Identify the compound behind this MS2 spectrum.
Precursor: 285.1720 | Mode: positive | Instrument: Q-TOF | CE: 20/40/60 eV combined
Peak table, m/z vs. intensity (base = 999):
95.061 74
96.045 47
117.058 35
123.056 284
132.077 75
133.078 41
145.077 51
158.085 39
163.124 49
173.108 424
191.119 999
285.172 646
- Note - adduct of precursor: [M+H]+
- What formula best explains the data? C16H20N4O
- Which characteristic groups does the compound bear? amide, pyridine, pyrazole
- What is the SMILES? Cn1cc(C(=O)Nc2ccncc2)c(C2CCCCC2)n1
